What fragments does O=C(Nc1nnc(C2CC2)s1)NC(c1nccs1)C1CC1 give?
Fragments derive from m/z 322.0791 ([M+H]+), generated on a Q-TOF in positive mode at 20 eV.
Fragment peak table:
BEGIN PEAKS
[136.022, 24],
[138.038, 1000],
[140.033, 55],
[142.043, 57],
[155.064, 160],
[168.023, 491],
[170.020, 29],
[181.044, 50]
END PEAKS
